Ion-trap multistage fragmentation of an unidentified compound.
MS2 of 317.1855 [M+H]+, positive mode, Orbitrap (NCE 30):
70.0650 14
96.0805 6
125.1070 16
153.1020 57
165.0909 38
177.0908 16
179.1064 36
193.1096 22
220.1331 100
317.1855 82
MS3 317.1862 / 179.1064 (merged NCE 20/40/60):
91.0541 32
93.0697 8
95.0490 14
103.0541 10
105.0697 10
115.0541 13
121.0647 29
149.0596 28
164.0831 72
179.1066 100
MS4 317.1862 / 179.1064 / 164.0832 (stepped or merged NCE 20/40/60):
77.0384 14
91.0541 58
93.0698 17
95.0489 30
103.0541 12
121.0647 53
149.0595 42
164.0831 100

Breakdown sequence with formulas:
C18H25N2O3+, minus C7H10N2O gives C11H15O2+, minus CH3 gives C10H12O2+
1. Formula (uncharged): C18H24N2O3
2. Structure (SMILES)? COc1cc2c(cc1OC)CN(C1CCN(C3CC3)C1=O)CC2
